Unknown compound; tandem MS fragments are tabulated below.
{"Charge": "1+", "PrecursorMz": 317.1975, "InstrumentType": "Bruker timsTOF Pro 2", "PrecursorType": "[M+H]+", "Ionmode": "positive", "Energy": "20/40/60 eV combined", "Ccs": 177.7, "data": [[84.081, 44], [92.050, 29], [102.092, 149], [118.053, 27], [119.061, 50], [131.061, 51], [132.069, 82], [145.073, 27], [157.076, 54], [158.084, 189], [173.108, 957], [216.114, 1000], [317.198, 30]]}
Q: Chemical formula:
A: C17H24N4O2
Q: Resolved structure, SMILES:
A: CC(C)C(NC(=O)N1CCCC(O)C1)c1nc2ccccc2[nH]1
